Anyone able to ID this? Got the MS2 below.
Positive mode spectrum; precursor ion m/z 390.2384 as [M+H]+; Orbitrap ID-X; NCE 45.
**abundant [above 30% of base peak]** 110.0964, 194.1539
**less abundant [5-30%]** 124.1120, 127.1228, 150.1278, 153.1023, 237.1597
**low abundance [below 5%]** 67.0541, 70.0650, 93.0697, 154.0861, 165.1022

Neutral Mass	389.2315
Precursor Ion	C21H32N3O4+
Fragments	237.1597 C13H21N2O2+, 194.1539 C12H20NO+, 110.0964 C7H12N+
Diagnostic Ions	70.0650 = pyrrolinium (proline/pyrrolidine immonium)
Formula	C21H31N3O4
Rdbe	8
Groups	methoxy, tertiary amine, urea, benzene ring, piperidine, pyrrolidine
Smiles	COc1cccc(NC(=O)NC2CC3CCC(C2)N3C2CCOCC2)c1OC
Name	1-(2,3-Dimethoxyphenyl)-3-[8-(oxan-4-yl)-8-azabicyclo[3.2.1]octan-3-yl]urea
